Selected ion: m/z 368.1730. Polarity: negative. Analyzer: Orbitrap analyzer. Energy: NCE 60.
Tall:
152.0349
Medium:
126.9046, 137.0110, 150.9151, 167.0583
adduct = [M-H]-
neutral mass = 369.1801
formula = C19H23N5O3
class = Diazanaphthalenes / Benzodiazines
smiles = COc1cc(NCc2ccc3nc(N)nc(N)c3c2C)cc(OC)c1OC
name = trimetrexate
